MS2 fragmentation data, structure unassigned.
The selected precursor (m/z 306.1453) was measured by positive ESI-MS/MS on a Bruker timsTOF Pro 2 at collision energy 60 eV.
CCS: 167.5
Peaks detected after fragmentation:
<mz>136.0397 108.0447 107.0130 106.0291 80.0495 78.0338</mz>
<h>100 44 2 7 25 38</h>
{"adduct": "[M+H]+", "formula": "C15H19N3O4", "smiles": "CCCN(C(=O)c1cccn(C)c1=O)C1CC(=O)N(C)C1=O"}
